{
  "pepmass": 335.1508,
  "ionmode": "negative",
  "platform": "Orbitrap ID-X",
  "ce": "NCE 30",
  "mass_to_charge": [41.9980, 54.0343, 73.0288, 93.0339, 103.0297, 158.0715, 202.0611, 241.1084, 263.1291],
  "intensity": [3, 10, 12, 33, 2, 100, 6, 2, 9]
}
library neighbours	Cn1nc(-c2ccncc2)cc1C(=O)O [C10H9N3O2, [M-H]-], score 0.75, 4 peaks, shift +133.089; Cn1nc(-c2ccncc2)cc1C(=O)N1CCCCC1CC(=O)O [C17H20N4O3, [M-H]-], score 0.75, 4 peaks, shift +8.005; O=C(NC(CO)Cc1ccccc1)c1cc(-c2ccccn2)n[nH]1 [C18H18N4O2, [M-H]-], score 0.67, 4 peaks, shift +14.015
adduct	[M-H]-
candidate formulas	C9H18F2N10O2 (-0.4 ppm), C19H20N4O2 (-1.6 ppm), C14H20F4N4O (+2.2 ppm), C18H24O6 (+2.3 ppm), C13H25ClN4O4 (+4.9 ppm); 22 CHNOPSFCl formulas within 5 ppm
formula	C19H20N4O2
rdbe	12
smiles	c1(CNC(=O)C(C)Oc2ccccc2)cc(-c2ccncc2)nn1C
